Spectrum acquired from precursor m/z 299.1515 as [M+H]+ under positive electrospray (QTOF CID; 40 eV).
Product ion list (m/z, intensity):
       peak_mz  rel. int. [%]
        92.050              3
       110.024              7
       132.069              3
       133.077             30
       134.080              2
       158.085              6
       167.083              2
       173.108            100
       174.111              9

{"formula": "C16H18N4O2", "smiles": "Cc1cc(C(=O)NC(C)(C)c2nc3ccccc3n2C)on1"}
